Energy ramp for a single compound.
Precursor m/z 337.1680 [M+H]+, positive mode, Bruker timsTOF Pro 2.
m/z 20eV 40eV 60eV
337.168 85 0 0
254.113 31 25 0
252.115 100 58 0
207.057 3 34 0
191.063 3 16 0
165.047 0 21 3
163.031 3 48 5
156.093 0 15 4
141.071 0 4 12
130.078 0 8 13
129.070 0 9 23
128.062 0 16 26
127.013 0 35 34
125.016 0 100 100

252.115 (C14H19ClNO+) is most intense at low collision energy but is overtaken by 125.016 (C7H6Cl+) at high collision energy.
- What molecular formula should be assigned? C18H25ClN2O2
- Connectivity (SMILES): C(C)(NCC1(c2cccc(Cl)c2)CCOCC1)C(=O)NC1CC1
